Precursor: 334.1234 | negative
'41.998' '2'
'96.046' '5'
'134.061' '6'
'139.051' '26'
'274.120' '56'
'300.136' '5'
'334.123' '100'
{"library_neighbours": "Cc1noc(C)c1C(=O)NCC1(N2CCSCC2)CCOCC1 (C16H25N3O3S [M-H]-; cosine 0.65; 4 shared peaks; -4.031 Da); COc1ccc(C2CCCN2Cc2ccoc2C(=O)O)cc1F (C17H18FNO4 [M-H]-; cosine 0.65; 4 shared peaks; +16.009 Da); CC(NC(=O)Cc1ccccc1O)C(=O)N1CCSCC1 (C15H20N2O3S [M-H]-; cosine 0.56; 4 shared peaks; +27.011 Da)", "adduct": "[M-H]-", "formula": "C16H21N3O3S", "fragments": "300.136 C16H18N3O3-; 274.120 C14H16N3O3-; 139.051 C6H7N2O2-; 134.061 C8H8NO-; 96.046 C5H6NO-", "neutral_losses": "H2S (hydrogen sulfide) to 300.136", "diagnostic_ions": "41.998 = cyanate", "groups": "amide, tertiary amine, thioether, furan", "smiles": "Cc1noc(C)c1C(=O)NCC(c1ccoc1)N1CCSCC1", "instrument": "Orbitrap ID-X", "collision_energy": "NCE 20"}
